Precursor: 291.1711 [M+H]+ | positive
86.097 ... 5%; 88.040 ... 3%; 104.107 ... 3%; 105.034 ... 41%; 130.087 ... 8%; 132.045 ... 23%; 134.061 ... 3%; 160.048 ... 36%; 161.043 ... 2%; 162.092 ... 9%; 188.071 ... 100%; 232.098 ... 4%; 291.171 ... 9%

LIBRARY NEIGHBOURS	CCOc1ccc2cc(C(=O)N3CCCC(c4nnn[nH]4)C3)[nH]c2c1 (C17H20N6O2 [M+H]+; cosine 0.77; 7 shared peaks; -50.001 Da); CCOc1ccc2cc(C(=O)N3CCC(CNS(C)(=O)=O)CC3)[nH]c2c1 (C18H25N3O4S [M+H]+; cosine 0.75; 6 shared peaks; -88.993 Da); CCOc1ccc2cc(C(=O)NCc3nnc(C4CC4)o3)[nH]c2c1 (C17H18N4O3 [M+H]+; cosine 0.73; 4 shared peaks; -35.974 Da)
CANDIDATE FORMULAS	C13H23FN2O4 (-1.2 ppm), C16H22N2O3 (+2.7 ppm), C9H19FN8O2 (+8.0 ppm), C11H20F2N6O (-9.8 ppm); 15 CHNOPSFCl formulas within 10 ppm
FORMULA	C16H22N2O3
FRAGMENTS	232.098 C13H14NO3+; 188.071 C11H10NO2+; 162.092 C10H12NO+; 134.061 C8H8NO+; 132.045 C8H6NO+; 130.087 C6H12NO2+; 104.107 C5H14NO+; 86.097 C5H12N+
SMILES	CCCN(CCO)C(=O)c1cc2ccc(OCC)cc2[nH]1
INSTRUMENT	Bruker timsTOF Pro 2
COLLISION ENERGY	20/40/60 eV combined
CCS	172.8
